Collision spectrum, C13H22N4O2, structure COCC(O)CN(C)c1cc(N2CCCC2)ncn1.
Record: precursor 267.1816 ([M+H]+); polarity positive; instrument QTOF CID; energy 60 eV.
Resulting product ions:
# m/z (Th)	Abund (%)	ion
79.030	18	C4H3N2+
81.046	29	C4H5N2+
93.045	12	C5H5N2+
121.077	48
135.067	57	C6H7N4+
163.102	22
175.099	20	C9H11N4+
177.114	100	C9H13N4+
191.130	15	C10H15N4+
203.130	16	C11H15N4+
